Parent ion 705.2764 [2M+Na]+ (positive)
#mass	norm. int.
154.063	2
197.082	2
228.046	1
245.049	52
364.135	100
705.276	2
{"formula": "C20H23NO2S", "fragments": "364.135 C20H23NNaO2S+", "groups": "amide; benzene ring", "smiles": "Cc1ccc(C)c(CS(=O)CC(=O)N2CCc3ccccc3C2)c1", "instrument": "Bruker timsTOF Pro 2", "collision_energy": "20/40/60 eV combined", "ccs": "266.1"}
